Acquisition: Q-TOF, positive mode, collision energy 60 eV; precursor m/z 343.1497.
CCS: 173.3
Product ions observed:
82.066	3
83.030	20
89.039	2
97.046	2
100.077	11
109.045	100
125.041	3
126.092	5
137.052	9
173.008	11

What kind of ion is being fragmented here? [M+H]+
What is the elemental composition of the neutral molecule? C16H23FN2O3S
Which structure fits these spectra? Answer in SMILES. Cc1ccc(F)c(S(=O)(=O)N2CCCC2CN2CCOCC2)c1
